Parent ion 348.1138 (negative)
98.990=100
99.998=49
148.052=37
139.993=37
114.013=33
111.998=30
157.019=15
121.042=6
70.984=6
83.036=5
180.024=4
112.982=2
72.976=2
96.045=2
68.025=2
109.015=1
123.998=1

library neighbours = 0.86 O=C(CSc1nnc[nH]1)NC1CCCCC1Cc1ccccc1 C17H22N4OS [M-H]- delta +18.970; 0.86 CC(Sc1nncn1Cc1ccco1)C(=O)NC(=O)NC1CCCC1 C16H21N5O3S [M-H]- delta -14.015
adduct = [M-H]-
candidate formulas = C15H19N5O3S (+0.6 ppm), C23H15N3O (-1.2 ppm), C14H24ClN3O3S (-4.6 ppm), C13H18F3N5OS (+7.6 ppm), C10H17ClFN9O2 (+9.5 ppm); 76 CHNOPSFCl formulas within 10 ppm
formula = C15H19N5O3S
precursor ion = C15H18N5O3S-
fragments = 157.019 C4H5N4OS-, 148.052 C7H6N3O-, 139.993 C4H2N3OS-, 121.042 C6H5N2O-, 114.013 C3H4N3S-, 111.998 C3H2N3S-, 99.998 C2H2N3S-, 70.984 C2HNS-
smiles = O=C(CSc1nncn1Cc1ccco1)NC(=O)NC1CCCC1
instrument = Bruker timsTOF Pro 2
collision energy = 60 eV
ccs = 184.8
